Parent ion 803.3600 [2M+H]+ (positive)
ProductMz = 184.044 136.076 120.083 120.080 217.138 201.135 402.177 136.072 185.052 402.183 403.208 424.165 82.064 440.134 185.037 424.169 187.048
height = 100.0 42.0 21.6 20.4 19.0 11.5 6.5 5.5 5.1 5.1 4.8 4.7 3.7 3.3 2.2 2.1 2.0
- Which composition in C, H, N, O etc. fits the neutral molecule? C21H27N3O3S
- Can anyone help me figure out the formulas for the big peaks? 184.044 C8H10NO2S+; 136.076 C8H10NO+; 120.080 C8H10N+; 82.064 C5H8N+
- Can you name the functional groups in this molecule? amide; aniline nitrogen; sulfonamide; benzene ring; pyrrolidine
- Give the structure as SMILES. CN(C)c1ccc(S(=O)(=O)NCC2CCN(C(=O)Cc3ccccc3)C2)cc1
- Which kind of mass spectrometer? Bruker timsTOF Pro 2
- Energy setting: 60 eV
- Collision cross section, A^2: 287.4
